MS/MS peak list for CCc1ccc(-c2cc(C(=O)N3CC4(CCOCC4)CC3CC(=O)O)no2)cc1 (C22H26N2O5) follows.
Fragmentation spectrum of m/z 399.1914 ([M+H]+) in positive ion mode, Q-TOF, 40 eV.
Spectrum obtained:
strong (>30%): 133.065 [C9H9O+] 200.071 [C12H10NO2+] 339.171 [C20H23N2O3+]
medium (5-30%): 140.107 [C8H14NO+] 156.081 [C11H10N+] 293.129 [C18H17N2O2+]
weak (<5%): 93.070 [C7H9+] 105.070 [C8H9+] 122.061 [C7H8NO+] 166.087 [C9H12NO2+] 184.097 [C9H14NO3+] 311.175 [C19H23N2O2+]
CCS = 204.0
